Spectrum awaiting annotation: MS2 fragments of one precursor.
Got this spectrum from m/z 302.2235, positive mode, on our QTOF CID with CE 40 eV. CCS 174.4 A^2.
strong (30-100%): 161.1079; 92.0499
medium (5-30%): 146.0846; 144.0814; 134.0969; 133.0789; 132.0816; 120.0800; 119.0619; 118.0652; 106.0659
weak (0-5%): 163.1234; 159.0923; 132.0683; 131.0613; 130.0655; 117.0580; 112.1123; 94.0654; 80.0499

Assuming [M+H]+, subtracting the adduct gives 302.2235 - 1.0073 = 301.2162 Da for the neutral.
Within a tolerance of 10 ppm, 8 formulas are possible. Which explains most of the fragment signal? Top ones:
C18H27N3O +2.7 ppm, 85%
C16H32NO2P -2.8 ppm, 13%
C11H24FN9 +7.8 ppm, 36%
Final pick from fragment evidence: C18H27N3O, at +2.7 ppm, RDBE 7.
Subformula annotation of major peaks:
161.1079 C10H13N2+, loss of C8H15NO
132.0816 C9H10N+, loss of C9H18N2O
120.0800 C8H10N+, loss of C10H18N2O
119.0619 C7H7N2+, loss of C11H21NO
92.0499 C6H6N+, loss of C12H22N2O
Structure: C1CCC(CC)N(C(=O)CN(Cc2ccccn2)C2CC2)C1 (C18H27N3O).
